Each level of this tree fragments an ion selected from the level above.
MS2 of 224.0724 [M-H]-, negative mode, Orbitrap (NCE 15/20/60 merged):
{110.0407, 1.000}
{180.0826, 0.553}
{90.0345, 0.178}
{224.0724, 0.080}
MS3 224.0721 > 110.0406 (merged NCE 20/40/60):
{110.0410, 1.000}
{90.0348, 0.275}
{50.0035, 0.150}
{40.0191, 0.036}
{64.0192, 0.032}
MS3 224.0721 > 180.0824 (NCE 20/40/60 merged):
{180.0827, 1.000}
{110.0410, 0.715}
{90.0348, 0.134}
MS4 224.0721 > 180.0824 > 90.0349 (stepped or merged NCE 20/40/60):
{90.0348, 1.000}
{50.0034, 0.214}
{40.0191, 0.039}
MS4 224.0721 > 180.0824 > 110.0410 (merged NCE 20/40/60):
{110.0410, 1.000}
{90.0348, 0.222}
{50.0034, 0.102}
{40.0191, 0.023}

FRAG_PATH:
C11H11FNO3- -(C5H6O3)-> C6H5FN-
C11H11FNO3- -(CO2)-> C10H11FNO- -(C4H7FO)-> C6H4N-
C11H11FNO3- -(CO2)-> C10H11FNO- -(C4H6O)-> C6H5FN-
formula	C11H12FNO3
smiles	CC(C)C(=O)Nc1cccc(F)c1C(=O)O
